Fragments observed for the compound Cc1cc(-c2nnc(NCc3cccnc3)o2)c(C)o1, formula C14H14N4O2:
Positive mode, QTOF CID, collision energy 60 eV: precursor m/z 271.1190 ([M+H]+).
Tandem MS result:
65.039:7[C5H5+] 66.047:3[C5H6+] 67.042:4 78.034:4[C5H4N+] 79.042:14[C5H5N+] 80.050:9[C5H6N+] 92.050:29[C6H6N+] 93.058:100[C6H7N+] 106.028:2 107.061:9[C6H7N2+] 110.061:3 120.044:7 135.055:14[C7H7N2O+]
